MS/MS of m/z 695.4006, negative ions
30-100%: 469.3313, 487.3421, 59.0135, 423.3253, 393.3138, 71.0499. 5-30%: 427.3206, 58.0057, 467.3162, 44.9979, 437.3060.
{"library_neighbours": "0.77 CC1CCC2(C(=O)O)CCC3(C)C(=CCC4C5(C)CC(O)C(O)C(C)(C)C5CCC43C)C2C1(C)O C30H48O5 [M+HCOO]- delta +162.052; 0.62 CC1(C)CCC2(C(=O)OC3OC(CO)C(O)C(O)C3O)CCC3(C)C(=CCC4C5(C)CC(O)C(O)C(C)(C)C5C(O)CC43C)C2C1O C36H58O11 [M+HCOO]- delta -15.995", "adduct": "[M+HCOO]-", "formula": "C36H58O10", "diagnostic_ions": "59.0135 = acetate or sugar cross-ring ion", "smiles": "CC1CCC2(C(=O)OC3OC(CO)C(O)C(O)C3O)CCC3(C)C(=CCC4C5(C)CC(O)C(O)C(C)(C)C5CCC43C)C2C1(C)O", "reported_from": "Rubus ellipticus, Rosa laevigata and others", "instrument": "Orbitrap ID-X", "collision_energy": "NCE 60"}
